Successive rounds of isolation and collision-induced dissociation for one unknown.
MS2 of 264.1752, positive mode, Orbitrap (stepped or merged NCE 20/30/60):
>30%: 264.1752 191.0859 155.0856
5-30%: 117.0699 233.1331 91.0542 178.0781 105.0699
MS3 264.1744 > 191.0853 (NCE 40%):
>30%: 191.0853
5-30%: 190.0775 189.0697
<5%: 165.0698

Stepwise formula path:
C19H22N+ -(C4H11N)-> C15H11+
- Give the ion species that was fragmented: [M+H]+
- What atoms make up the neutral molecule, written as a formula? C19H21N
- Top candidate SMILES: CNCCCC1c2ccccc2C=Cc2ccccc21
- So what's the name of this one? protriptyline
